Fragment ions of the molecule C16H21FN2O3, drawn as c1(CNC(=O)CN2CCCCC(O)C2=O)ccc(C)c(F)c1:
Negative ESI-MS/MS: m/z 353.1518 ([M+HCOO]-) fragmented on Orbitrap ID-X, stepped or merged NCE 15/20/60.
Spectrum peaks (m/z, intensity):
44.998: 100
109.045: 8 "C7H6F-"
279.151: 4 "C15H20FN2O2-"
307.146: 54 "C16H20FN2O3-"
